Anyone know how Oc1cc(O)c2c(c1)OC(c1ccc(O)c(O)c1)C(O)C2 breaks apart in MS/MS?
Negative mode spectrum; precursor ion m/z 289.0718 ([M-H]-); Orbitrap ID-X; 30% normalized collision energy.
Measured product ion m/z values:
# tall [>30%]
109.029 [C6H5O2-] 123.044 [C7H7O2-] 125.024 [C6H5O3-] 137.024 [C7H5O3-] 151.039 [C8H7O3-] 161.060 165.018 [C8H5O4-] 179.034 [C9H7O4-] 203.071 [C12H11O3-] 205.050 245.081 [C14H13O4-] 289.071 [C15H13O6-]
